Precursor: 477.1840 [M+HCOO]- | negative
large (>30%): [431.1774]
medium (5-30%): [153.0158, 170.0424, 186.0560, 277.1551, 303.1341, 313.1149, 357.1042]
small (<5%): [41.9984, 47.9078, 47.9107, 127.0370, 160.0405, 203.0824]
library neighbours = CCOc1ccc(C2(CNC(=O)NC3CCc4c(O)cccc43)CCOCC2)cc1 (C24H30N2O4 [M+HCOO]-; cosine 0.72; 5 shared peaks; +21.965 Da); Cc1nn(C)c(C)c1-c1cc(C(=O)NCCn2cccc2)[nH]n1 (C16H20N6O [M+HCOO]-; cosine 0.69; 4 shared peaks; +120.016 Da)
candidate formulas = C13H24F4N8O4 (+0.3 ppm), C23H26F2N2O4 (-0.6 ppm), C15H33FN4O5S2 (-4.3 ppm); 87 CHNOPSFCl formulas within 5 ppm
formula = C23H26F2N2O4
precursor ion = C24H27F2N2O6-
fragments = 431.1774 C23H25F2N2O4-, 303.1341 C16H19N2O4-, 277.1551 C15H21N2O3-, 170.0424 C8H6F2NO-, 153.0158 C8H3F2O-
smiles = CC(NC(=O)Cc1cc(F)cc(F)c1)C(=O)NC(C(=O)OC(C)(C)C)c1ccccc1
name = dapt
instrument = Orbitrap ID-X
collision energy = NCE 20
